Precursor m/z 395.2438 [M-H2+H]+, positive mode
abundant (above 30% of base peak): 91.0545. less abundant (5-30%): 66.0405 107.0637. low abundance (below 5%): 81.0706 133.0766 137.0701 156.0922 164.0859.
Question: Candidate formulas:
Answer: C23H32N4O2 (-0.9 ppm), C17H34F2N4O4 (-6.7 ppm), C26H36OS (+8.8 ppm), C12H32N10O5 (-8.9 ppm), C20H36N4O2S (-9.4 ppm); 42 CHNOPSFCl formulas within 10 ppm
Question: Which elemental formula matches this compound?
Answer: C23H32N4O2
Question: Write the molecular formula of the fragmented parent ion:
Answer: C23H31N4O2+
Question: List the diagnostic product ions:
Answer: 91.0545 = benzyl/tropylium
Question: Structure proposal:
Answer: COCCn1nc(C)c(NC(=O)C23CCCC2CN(Cc2ccccc2)C3)c1C
Question: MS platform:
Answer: Bruker timsTOF Pro 2
Question: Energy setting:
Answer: 60 eV
Question: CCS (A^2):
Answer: 188.8
